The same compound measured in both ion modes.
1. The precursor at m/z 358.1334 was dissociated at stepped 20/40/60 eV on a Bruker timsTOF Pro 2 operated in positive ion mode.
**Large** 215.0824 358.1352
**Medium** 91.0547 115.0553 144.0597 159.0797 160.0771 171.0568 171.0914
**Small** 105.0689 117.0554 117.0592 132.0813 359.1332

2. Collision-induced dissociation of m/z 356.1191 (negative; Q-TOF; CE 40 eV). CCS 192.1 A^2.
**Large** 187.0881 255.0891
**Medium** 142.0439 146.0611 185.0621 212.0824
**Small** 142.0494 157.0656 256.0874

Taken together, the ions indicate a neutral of 357.1261 from 358.1334 as [M+H]+; 357.1264 from 356.1191 as [M-H]-.
Which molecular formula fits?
C17H19N5O2S
Top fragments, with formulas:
from the [M-H]- precursor, 212.0824 C12H10N3O-, 187.0881 C11H11N2O-, 142.0439 C5H8N3S-
What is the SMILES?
Cc1ccc(-c2cc(C(=O)Nc3nnc(C(C)C)s3)[nH]n2)c(O)c1C
